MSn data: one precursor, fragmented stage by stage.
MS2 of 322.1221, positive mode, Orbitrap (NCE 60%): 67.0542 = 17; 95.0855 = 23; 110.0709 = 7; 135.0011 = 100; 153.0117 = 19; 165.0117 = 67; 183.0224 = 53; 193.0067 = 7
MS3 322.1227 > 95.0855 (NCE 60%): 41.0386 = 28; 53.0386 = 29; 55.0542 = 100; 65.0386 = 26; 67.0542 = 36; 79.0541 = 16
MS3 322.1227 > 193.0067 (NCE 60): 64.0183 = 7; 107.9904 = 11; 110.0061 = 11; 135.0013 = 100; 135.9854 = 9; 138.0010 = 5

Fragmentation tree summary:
C15H20N3O3S+ -(C8H9N3O3S)-> C7H11+
C15H20N3O3S+ -(C7H15NO)-> C8H5N2O2S+
{"adduct": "[M+H]+", "formula": "C15H19N3O3S", "smiles": "O=C(Cn1cnc2sccc2c1=O)NCC1(O)CCCCC1"}
